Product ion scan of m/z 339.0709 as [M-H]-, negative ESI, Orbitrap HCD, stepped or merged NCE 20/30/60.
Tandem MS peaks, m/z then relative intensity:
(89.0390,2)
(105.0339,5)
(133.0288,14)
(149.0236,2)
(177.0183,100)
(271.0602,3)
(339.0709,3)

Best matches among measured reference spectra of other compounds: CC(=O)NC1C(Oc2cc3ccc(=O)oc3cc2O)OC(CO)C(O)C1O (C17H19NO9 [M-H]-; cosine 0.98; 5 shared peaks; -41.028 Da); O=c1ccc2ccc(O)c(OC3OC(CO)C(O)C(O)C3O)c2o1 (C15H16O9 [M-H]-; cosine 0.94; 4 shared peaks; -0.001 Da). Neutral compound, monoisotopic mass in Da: 340.0794. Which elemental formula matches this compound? C15H16O9. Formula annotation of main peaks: 271.0602 C15H11O5-, 177.0183 C9H5O4-, 133.0288 C8H5O2-. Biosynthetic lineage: Shikimates and Phenylpropanoids; Coumarins. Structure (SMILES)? O=c1ccc2cc(O)c(OC3OC(CO)C(O)C(O)C3O)cc2o1. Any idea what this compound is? Cichoriin. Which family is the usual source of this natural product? Asteraceae.
